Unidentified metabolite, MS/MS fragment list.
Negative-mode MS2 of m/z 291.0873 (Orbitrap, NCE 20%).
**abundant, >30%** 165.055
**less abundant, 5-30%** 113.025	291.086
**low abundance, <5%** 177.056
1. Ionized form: [M-H]-
2. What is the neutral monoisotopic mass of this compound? 292.0947
3. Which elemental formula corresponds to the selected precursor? C15H15O6-
4. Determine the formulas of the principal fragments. 177.056 C10H9O3-; 165.055 C9H9O3-; 113.025 C5H5O3-
5. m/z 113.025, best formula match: C5H5O3-
6. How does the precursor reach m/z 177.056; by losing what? C5H6O3
7. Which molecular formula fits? C15H16O6
8. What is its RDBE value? 8
9. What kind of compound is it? Carbonyl compounds
10. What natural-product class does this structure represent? Polyketides / Phloroglucinols
11. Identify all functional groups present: lactone; ketone; phenol; benzene ring
12. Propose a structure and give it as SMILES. CC(=O)c1cc(C)c(O)c(CC2=C(O)C(C)OC2=O)c1O
13. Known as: Peniphenone D
14. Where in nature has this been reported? Penicillium dipodomyicola
